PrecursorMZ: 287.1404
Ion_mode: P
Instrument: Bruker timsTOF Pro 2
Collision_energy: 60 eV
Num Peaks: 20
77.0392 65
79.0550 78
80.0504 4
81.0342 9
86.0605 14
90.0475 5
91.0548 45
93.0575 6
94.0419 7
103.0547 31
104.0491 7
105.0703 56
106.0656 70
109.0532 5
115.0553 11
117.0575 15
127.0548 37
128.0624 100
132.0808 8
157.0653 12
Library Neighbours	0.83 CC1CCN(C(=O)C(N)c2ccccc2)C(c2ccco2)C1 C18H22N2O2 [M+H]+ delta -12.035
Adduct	[M+H]+
Formula	C16H18N2O3
Groups	amide; primary amine; benzene ring; morpholine; furan
Smiles	NC(C(=O)N1CCOC(c2ccco2)C1)c1ccccc1
Name	2-amino-1-[2-(furan-2-yl)morpholin-4-yl]-2-phenylethan-1-one
